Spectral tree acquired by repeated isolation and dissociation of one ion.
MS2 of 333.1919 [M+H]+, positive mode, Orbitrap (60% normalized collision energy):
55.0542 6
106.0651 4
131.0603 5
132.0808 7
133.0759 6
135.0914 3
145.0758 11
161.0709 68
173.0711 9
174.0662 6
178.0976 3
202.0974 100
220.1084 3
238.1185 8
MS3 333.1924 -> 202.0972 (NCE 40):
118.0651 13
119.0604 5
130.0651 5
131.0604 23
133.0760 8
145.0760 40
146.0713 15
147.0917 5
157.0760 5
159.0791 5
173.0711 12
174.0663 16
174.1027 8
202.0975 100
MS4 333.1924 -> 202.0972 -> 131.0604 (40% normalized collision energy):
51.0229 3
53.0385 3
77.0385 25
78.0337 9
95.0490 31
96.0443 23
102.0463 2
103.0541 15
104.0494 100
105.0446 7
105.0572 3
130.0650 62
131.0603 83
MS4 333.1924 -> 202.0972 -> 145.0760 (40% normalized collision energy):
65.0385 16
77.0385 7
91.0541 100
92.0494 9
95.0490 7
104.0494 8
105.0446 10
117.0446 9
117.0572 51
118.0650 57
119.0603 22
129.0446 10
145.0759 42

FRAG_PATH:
C17H25N4O3+ -(C6H13NO2)-> C11H12N3O+ -(C3H5NO)-> C8H7N2+
C17H25N4O3+ -(C6H13NO2)-> C11H12N3O+ -(C2H3NO)-> C9H9N2+
- Molecular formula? C17H24N4O3
- In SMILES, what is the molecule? CC(=O)NCC1CCn2ncc(C(=O)N3CCOCC34CC4)c2C1
